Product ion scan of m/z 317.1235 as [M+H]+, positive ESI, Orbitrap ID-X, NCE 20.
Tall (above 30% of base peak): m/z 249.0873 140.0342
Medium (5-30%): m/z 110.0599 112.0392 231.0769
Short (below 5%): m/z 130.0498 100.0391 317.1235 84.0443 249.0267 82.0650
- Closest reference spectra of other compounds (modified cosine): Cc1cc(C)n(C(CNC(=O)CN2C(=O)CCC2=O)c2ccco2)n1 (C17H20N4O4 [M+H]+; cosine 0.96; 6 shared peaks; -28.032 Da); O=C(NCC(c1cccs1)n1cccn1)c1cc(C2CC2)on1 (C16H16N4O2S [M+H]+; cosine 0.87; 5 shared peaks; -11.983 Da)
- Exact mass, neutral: 316.1172
- Formulas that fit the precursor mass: C10H17ClN8O2 (-0.2 ppm), C15H24O3S2 (-1.5 ppm), C15H16N4O4 (-2.9 ppm); 23 CHNOPSFCl formulas within 5 ppm
- Molecular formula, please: C15H16N4O4
- Can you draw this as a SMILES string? O=C(CN1C(=O)CCC1=O)NCC(c1ccco1)n1cccn1
